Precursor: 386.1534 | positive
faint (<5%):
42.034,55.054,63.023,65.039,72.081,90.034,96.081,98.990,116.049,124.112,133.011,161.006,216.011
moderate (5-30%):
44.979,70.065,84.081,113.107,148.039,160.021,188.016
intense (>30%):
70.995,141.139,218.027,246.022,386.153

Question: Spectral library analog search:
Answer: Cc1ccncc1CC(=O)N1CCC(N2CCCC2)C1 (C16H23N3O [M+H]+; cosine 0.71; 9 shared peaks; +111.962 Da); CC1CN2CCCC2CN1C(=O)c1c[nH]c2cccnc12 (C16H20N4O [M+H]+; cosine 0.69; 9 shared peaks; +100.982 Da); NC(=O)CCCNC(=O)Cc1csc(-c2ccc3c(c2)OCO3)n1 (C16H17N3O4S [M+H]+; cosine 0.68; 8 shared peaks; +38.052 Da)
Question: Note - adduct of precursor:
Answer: [M+H]+
Question: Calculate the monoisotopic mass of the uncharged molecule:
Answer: 385.1460
Question: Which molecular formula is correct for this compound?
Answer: C20H23N3O3S
Question: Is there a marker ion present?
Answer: 70.065 = pyrrolinium (proline/pyrrolidine immonium)
Question: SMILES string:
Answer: O=C(Cc1csc(-c2ccc3c(c2)OCO3)n1)N1CCC(N2CCCC2)C1
Question: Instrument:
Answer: Orbitrap ID-X, MSn scans merged into one pseudo-MS2
Question: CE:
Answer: stepped or merged NCE 20/30/40/45/60
